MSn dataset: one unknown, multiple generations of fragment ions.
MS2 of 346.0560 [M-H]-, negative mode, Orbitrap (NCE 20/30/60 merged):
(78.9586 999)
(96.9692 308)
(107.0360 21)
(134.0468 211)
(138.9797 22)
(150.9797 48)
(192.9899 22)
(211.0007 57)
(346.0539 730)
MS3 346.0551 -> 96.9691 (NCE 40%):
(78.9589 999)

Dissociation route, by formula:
C10H13N5O7P- -(C10H11N5O3)-> H2O4P-
{"formula": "C10H14N5O7P", "class": "Purine nucleotides / Purine ribonucleotides", "name": "5'-adenylic acid", "smiles": "Nc1ncnc2c1ncn2C1OC(COP(=O)(O)O)C(O)C1O", "reported_from": "Homo sapiens, Caenorhabditis elegans, Phaseolus vulgaris and others"}
